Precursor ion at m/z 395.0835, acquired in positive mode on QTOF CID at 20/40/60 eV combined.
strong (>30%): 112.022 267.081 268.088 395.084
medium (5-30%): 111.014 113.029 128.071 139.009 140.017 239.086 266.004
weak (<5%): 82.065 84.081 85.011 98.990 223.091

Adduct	[M+H]+
Formula	C18H19ClN2O4S
Groups	carboxylic acid, amide, benzene ring, pyrrolidine, thiazole, aryl chloride
Smiles	Cc1nc(COc2ccc(Cl)cc2)sc1C(=O)N1CCC(C)(C(=O)O)C1
Name	1-{2-[(4-chlorophenoxy)methyl]-4-methyl-1,3-thiazole-5-carbonyl}-3-methylpyrrolidine-3-carboxylic acid
